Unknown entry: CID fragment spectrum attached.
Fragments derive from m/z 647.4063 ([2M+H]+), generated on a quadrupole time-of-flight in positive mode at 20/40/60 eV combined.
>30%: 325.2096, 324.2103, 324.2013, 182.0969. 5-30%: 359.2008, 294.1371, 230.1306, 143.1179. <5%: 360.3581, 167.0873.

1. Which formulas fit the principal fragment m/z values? 182.0969 C13H12N+; 143.1179 C7H15N2O+
2. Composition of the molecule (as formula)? C20H25N3O
3. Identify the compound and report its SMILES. CC(NCC(=O)NC1CCCC1)c1ccc(-c2cccnc2)cc1
